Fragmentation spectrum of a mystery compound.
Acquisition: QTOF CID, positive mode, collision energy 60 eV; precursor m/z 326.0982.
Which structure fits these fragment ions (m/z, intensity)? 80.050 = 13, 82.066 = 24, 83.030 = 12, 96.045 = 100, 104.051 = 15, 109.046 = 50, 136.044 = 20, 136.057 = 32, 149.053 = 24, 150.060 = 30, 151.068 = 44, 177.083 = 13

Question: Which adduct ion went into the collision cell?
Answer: [M+H]+
Question: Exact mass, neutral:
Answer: 325.0896
Question: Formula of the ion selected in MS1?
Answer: C14H17FN3O3S+
Question: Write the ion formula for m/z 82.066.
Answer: C5H8N+
Question: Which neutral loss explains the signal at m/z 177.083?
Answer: C4H7NO3S
Question: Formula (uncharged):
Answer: C14H16FN3O3S
Question: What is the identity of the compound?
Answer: 2-{[3-(2-fluoro-4-methylphenyl)-1,2,4-oxadiazol-5-yl]methyl}-1lambda6-thiomorpholine-1,1-dione
Question: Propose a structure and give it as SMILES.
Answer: Cc1ccc(-c2noc(CC3CNCCS3(=O)=O)n2)c(F)c1
